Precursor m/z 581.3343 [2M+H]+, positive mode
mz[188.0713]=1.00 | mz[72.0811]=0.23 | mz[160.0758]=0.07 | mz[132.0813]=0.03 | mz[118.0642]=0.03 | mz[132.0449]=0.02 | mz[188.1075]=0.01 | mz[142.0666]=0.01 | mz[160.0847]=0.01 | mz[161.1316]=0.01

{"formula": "C16H22N2O3", "rdbe": "7", "smiles": "COCc1ccccc1NC(=O)C1CC(=O)N(C(C)C)C1", "instrument": "Bruker timsTOF Pro 2", "collision_energy": "60 eV", "ccs": "237.5"}
